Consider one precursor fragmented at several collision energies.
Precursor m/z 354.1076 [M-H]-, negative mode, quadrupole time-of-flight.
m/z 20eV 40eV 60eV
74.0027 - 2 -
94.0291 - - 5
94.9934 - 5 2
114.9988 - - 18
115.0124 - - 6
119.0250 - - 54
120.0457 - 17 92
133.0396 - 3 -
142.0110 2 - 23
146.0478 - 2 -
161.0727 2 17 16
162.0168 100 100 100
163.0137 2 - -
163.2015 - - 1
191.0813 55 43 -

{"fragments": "191.0813 C8H10F3N2-; 162.0168 C6H3F3NO-; 142.0110 C6H2F2NO-; 119.0250 C6H3N2O-", "formula": "C16H16F3N3O3", "smiles": "CC(C)(COc1ccc(C(F)(F)F)cn1)NC(=O)c1ccc(O)nc1"}
